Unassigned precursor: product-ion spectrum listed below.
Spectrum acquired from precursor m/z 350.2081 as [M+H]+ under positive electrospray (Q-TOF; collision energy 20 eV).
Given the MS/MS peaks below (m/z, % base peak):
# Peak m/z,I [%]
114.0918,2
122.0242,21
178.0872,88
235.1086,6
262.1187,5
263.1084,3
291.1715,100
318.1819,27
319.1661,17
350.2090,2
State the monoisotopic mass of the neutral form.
349.2002
Elemental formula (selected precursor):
C18H28N3O4+
Label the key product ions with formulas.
319.1661 C17H23N2O4+; 318.1819 C17H24N3O3+; 291.1715 C16H23N2O3+; 178.0872 C10H12NO2+; 122.0242 C6H4NO2+
Label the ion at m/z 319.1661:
C17H23N2O4+
From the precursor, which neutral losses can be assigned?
CH5N (methylamine) to 319.1661, CH4O (methanol) to 318.1819
Neutral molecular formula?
C18H27N3O4
How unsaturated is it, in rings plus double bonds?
7
Substructure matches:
amide, methoxy, pyridine, pyrrolidine
2D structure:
CNC(=O)C1(COC)CCCN1C(=O)c1cccnc1OCC(C)C
